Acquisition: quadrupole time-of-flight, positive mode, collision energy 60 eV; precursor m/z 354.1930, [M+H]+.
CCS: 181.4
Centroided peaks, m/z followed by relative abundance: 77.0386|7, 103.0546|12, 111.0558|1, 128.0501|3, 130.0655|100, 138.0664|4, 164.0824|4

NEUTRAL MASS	353.1852
PRECURSOR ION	C19H24N5O2+
FRAGMENTS	164.0824 C8H10N3O+; 130.0655 C9H8N+; 77.0386 C6H5+
DIAGNOSTIC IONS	77.0386 = phenyl
FORMULA	C19H23N5O2
RDBE	11
GROUPS	tertiary amine, aniline nitrogen, benzene ring, indole, morpholine
SMILES	Cn1ccnc(NCC2CN(Cc3cccc4cc[nH]c34)CCO2)c1=O
